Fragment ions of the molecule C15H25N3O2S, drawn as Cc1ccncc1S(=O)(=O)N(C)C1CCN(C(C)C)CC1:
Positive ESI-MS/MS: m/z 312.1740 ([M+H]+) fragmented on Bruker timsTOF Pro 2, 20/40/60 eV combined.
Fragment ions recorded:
ABUNDANT (above 30% of base peak) at m/z 126.1281 [C8H16N+] / 312.1746 [C15H26N3O2S+].
LESS ABUNDANT (5-30%) at m/z 84.0812 [C5H10N+] / 110.0969 [C7H12N+].
LOW ABUNDANCE (below 5%) at m/z 82.0654 [C5H8N+] / 124.1122 [C8H14N+].
